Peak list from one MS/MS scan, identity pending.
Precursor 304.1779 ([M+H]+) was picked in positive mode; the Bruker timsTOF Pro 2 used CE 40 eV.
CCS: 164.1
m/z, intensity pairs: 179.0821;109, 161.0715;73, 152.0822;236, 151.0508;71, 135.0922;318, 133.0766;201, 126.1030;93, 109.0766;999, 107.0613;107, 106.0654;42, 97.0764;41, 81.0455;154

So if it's [M+H]+, the molecule itself is 304.1779 - 1.0073 = 303.1706 Da.
Considering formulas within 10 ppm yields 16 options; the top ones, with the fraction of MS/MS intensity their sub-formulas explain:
C12H22FN5O3 -0.1 ppm, 81%
C13H26N3O3P -1.8 ppm, 81%
C15H21N5O2 +3.6 ppm, 100%
C10H22ClN9 +6.4 ppm, 92%
Record: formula C15H21N5O2; mass accuracy +3.6 ppm; RDBE 8; chosen by fragment support.
Fragment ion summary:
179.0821 C9H11N2O2+, loss of C6H11N3
152.0822 C7H10N3O+, loss of C8H12N2O
135.0922 C8H11N2+, loss of C7H11N3O2
133.0766 C8H9N2+, loss of C7H13N3O2
109.0766 C6H9N2+, loss of C9H13N3O2
107.0613 C6H7N2+, loss of C9H15N3O2
81.0455 C4H5N2+, loss of C11H17N3O2
Which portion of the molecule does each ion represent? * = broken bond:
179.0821 *C(=O)C1CCCOC1c1ccn[nH]1
152.0822 *C(=O)NCc1cc(C)nn1C
109.0766 *Cc1cc(C)nn1C
107.0613 *Cc1cc(C)nn1C
Annotated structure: (2R,3R)-N-[(1,3-dimethyl-1H-pyrazol-5-yl)methyl]-2-(1H-pyrazol-5-yl)oxane-3-carboxamide (C15H21N5O2), Cc1cc(CNC(=O)C2CCCOC2c2ccn[nH]2)n(C)n1
